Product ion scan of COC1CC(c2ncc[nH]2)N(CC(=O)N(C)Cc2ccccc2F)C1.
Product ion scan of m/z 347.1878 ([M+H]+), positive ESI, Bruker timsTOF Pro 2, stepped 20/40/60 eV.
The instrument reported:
strong (>30%): 109.0452 [C7H6F+] 279.1511 [C15H20FN2O2+]
medium (5-30%): 80.0497 [C5H6N+] 180.1137 [C9H14N3O+] 188.0877 208.1086 [C10H14N3O2+] 247.1246 [C14H16FN2O+] 347.1885 [C18H24FN4O2+]
